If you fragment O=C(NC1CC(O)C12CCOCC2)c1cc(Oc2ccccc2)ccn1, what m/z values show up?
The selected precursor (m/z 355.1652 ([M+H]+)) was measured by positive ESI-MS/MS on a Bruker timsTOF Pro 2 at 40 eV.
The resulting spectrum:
77.039 2 C6H5+
91.055 3 C7H7+
93.070 4 C7H9+
95.086 3 C7H11+
115.055 5
123.081 2 C8H11O+
170.061 100 C11H8NO+
188.071 14 C11H10NO2+
197.072 12 C12H9N2O+
198.058 9
215.082 9 C12H11N2O2+
